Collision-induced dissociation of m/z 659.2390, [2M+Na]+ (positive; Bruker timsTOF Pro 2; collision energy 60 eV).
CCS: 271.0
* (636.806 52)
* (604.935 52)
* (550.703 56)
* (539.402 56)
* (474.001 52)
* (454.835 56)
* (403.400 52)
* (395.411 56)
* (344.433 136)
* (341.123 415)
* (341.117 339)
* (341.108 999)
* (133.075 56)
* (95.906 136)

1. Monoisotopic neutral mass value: 318.1247
2. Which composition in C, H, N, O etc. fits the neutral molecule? C16H19ClN4O
3. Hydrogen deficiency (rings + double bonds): 9
4. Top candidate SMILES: O=C(c1cc(-c2ccc(Cl)cc2)n[nH]1)N1CCC(N)CC1C
